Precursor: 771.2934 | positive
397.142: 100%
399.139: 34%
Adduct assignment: [2M+Na]+
Neutral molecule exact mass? 374.1510
Elemental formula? C19H23ClN4O2
Instrument: Bruker timsTOF Pro 2
CE: 20 eV
Collision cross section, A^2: 260.0
